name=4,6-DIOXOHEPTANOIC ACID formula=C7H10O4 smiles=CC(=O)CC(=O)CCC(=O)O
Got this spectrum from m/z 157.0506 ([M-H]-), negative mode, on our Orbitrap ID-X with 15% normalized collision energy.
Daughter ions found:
Intense [over 30%]: m/z 99.0085 / 115.0398
Moderate [5 to 30%]: m/z 57.0341 / 113.0606 / 157.0505
Faint [up to 5%]: m/z 71.0498 / 95.0499
